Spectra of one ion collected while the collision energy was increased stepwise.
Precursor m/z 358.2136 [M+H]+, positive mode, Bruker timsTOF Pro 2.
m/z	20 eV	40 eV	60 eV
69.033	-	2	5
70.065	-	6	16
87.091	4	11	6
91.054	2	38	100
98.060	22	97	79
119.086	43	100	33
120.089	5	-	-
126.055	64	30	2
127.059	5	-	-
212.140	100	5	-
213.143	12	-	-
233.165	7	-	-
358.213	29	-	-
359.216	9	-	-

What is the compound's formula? C20H27N3O3
What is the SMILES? CC(C)(C(=O)N1CCN(C(=O)CN2CCCC2=O)CC1)c1ccccc1
